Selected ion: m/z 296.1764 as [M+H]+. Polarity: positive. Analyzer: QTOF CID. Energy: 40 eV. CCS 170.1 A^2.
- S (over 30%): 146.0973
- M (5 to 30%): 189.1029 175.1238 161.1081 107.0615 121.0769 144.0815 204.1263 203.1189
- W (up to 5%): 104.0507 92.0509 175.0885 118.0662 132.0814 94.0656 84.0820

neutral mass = 295.1685
fragments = 204.1263 C12H16N2O+; 189.1029 C11H13N2O+; 175.1238 C11H15N2+; 161.1081 C10H13N2+; 146.0973 C10H12N+; 144.0815 C10H10N+; 121.0769 C7H9N2+; 107.0615 C6H7N2+
formula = C18H21N3O
groups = lactam, tertiary amine, benzene ring, pyridine
smiles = CN(Cc1ccccn1)C1CCCN(c2ccccc2)C1=O
